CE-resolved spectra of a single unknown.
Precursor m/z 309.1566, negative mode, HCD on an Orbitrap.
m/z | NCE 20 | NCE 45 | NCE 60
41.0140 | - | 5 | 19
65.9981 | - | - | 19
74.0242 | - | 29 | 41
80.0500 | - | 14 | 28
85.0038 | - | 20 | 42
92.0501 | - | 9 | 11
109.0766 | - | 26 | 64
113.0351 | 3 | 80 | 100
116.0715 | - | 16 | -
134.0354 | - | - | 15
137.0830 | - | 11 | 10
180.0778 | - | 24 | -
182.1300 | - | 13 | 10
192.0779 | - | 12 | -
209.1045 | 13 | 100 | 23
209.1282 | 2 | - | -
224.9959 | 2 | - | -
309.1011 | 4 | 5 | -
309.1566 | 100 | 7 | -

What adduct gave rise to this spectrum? [M-H]-. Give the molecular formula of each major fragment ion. 209.1045 C9H13N4O2-; 192.0779 C9H10N3O2-; 180.0778 C8H10N3O2-; 137.0830 C6H9N4-; 134.0354 C6H4N3O-; 116.0715 C5H10NO2-; 92.0501 C6H6N-; 80.0500 C5H6N-. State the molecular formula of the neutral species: C14H22N4O4. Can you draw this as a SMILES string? CCCOCC(=O)N1CCCC1c1n[nH]nc1C(=O)OCC.
